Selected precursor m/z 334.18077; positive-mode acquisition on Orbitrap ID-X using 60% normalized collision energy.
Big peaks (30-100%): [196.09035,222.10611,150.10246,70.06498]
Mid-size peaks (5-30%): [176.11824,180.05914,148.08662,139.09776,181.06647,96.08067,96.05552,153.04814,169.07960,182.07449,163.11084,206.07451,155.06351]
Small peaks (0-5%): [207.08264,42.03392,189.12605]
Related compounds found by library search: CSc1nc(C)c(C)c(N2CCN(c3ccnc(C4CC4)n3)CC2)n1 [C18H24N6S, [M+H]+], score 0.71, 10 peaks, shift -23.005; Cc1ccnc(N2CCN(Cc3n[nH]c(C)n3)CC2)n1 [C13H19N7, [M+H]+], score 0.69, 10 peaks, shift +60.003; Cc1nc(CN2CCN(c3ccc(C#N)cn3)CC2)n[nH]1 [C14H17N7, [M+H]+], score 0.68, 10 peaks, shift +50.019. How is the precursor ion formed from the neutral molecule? [M+H]+. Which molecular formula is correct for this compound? C15H23N7S. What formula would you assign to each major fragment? 222.10611 C11H16N3S+, 196.09035 C9H14N3S+, 150.10246 C8H12N3+. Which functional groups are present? tertiary amine, thioether, piperazine, pyrimidine. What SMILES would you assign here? CCc1cc(N2CCN(CCn3nccn3)CC2)nc(SC)n1.
